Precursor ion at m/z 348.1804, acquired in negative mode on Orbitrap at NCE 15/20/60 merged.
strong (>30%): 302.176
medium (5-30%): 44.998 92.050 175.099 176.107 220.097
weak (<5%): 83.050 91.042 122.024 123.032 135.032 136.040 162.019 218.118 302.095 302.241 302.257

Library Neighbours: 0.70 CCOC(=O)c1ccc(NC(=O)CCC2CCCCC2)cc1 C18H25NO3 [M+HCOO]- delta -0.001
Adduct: [M+HCOO]-
Formula: C18H25NO3
Smiles: CCCCC(=O)Nc1ccc(C(=O)OC2CCCCC2)cc1
